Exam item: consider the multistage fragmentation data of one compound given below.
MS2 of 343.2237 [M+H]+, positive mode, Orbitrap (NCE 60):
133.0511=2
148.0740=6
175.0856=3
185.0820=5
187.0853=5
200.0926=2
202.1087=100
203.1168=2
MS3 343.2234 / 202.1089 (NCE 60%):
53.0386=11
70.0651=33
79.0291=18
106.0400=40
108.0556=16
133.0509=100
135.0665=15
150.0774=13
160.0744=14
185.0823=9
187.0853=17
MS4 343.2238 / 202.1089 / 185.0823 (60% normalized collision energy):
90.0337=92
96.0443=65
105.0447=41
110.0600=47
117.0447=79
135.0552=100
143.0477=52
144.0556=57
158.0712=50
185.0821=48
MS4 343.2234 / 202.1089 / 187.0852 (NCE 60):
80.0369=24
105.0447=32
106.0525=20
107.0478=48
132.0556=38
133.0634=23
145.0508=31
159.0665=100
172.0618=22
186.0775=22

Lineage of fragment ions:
C18H27N6O+, minus C8H15NO gives C10H12N5+, minus H3N gives C10H9N4+
C18H27N6O+, minus C8H15NO gives C10H12N5+, minus CH3 gives C9H9N5+
{"formula": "C18H26N6O", "smiles": "Cn1cnc2c(N3CCCC3C(=O)NCC3CCCCC3)ncnc21"}
